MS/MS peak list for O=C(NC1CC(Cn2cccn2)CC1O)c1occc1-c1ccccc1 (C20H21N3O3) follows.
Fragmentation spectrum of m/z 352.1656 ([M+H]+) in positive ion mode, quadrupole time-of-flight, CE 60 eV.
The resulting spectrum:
| m/z | rel. int. | ion |
|---|---|---|
| 77.0398 | 5 | C6H5+ |
| 79.0549 | 4 | C6H7+ |
| 89.0391 | 4 |  |
| 115.0550 | 100 | C9H7+ |
| 127.0551 | 6 | C10H7+ |
| 143.0500 | 14 | C10H7O+ |
| 171.0449 | 68 | C11H7O2+ |
Ion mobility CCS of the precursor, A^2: 180.2
